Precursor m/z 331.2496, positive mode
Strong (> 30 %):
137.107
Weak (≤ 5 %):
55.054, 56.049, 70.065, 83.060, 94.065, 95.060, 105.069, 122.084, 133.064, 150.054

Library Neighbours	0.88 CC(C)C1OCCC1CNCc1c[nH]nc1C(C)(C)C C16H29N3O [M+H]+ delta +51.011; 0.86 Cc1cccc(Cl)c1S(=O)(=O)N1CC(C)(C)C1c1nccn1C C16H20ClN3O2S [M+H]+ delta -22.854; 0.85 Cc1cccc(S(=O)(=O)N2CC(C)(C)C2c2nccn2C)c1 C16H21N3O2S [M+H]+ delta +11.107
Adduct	[M+H]+
Formula	C19H30N4O
Fragments	137.107 C8H13N2+; 133.064 C9H9O+; 122.084 C7H10N2+; 70.065 C4H8N+
Instrument	Orbitrap ID-X
Collision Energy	NCE 60%
